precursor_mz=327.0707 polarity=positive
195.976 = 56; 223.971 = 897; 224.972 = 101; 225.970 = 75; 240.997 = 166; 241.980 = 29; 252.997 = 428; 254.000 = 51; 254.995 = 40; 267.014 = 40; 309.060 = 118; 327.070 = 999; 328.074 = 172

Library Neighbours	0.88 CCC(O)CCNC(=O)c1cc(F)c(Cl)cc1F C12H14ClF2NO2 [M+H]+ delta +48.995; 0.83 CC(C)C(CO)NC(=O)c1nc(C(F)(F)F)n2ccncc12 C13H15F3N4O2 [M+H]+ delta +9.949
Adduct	[M+H]+
Formula	C14H19BrN2O2
Precursor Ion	C14H20BrN2O2+
Fragments	252.997 C10H10BrN2O+; 240.997 C9H10BrN2O+; 223.971 C9H7BrNO+
Groups	amide, alcohol, pyridine, aryl bromide
Smiles	CC(C)C(O)CNC(=O)c1cc(Br)cnc1C1CC1
Name	5-bromo-2-cyclopropyl-N-(2-hydroxy-3-methylbutyl)pyridine-3-carboxamide
Instrument	Bruker timsTOF Pro 2
Collision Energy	20 eV
Ccs	173.8
